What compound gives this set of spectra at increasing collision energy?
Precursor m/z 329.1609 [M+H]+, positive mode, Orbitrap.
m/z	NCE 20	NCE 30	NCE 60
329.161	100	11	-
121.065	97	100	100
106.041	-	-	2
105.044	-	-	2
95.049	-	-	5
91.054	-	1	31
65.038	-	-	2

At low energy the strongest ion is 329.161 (C17H21N4O3+), but at high energy 121.065 (C8H9O+) outgrows it.
Fragments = 121.065 C8H9O+; 91.054 C7H7+
Formula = C17H20N4O3
Smiles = COc1cccc(CNC(=O)c2cc(N3CCOCC3)ncn2)c1
